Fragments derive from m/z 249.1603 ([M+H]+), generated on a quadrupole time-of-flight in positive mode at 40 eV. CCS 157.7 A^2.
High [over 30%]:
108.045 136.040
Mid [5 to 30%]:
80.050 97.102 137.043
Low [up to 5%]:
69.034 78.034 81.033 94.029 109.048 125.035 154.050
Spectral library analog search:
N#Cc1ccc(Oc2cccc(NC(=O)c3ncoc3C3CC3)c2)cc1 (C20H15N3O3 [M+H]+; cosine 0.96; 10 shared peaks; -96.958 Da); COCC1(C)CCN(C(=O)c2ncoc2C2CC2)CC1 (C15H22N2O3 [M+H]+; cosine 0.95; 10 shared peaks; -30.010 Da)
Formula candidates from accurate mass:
C7H20N8S (-0.6 ppm), C14H20N2O2 (+2.2 ppm), C9H21ClN6 (+5.6 ppm); 7 CHNOPSFCl formulas within 10 ppm
What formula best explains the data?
C14H20N2O2
For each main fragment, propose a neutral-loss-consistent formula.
136.040 C7H6NO2+; 108.045 C6H6NO+; 97.102 C7H13+; 81.033 C5H5O+; 80.050 C5H6N+
What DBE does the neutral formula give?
6
Best-matching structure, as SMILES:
CC(NC(=O)c1ncoc1C1CC1)C1CCCC1
